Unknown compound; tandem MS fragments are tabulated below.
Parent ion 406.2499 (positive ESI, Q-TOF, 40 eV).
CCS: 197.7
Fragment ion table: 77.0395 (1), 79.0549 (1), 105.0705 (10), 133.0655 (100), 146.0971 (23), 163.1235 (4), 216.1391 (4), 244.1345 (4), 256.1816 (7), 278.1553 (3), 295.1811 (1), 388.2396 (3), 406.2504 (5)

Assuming [M+H]+, subtracting the adduct gives 406.2499 - 1.0073 = 405.2426 Da for the neutral.
How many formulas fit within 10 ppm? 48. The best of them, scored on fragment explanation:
C22H32FN3O3 -0.4 ppm, 95%
C25H31N3O2 +2.5 ppm, 99%
C22H35N3O2S -5.9 ppm, 95%
C18H28FN9O +6.3 ppm, 97%
Note: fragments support C25H31N3O2 best. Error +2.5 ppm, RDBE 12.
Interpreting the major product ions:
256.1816 C16H22N3+, loss of C9H10O2
163.1235 C10H15N2+, loss of C15H17NO2
146.0971 C10H12N+, loss of C15H20N2O2
133.0655 C9H9O+, loss of C16H23N3O
105.0705 C8H9+, loss of C17H23N3O2
Fragments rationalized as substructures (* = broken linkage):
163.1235 *NCc1ccc2c(n1)CCCC2
146.0971 *Cc1ccc2c(n1)CCCC2
133.0655 *C(=O)c1cc(C)cc(C)c1
105.0705 *c1cc(C)cc(C)c1
Pretty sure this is Cc1cc(C)cc(C(=O)N2CCCC(C(=O)NCc3ccc4c(n3)CCCC4)C2)c1 - formula checks out as C25H31N3O2.
